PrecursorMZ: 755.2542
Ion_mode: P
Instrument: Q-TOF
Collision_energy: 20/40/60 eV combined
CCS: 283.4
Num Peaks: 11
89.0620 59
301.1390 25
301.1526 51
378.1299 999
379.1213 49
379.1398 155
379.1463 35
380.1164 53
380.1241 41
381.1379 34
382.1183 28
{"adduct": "[2M+H]+", "formula": "C18H23N3O2S2", "smiles": "O=S(=O)(c1ccc(-c2csc(N3CCCCC3)n2)cc1)N1CCCC1"}
